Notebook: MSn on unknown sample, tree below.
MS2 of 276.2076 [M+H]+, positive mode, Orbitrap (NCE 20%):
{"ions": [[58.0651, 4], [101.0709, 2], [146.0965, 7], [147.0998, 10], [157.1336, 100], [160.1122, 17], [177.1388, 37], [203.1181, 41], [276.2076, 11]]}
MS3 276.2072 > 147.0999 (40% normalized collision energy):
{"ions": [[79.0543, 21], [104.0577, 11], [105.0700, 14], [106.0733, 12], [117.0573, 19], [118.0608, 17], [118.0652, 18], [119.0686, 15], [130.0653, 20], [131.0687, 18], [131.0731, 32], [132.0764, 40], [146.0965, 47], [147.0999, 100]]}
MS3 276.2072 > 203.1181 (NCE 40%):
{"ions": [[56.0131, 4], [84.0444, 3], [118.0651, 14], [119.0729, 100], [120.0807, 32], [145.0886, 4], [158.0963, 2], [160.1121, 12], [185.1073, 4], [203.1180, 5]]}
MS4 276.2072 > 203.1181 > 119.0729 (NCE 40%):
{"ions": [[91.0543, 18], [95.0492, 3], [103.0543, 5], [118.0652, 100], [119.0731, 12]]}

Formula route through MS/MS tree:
C16H26N3O+ -(C4H11N)-> C12H15N2O+ -(C4H6NO)-> C8H9N+
Q: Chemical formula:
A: C16H25N3O
Q: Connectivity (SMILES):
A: CCC(C)NC(=O)NCC(C)N1CCc2ccccc21
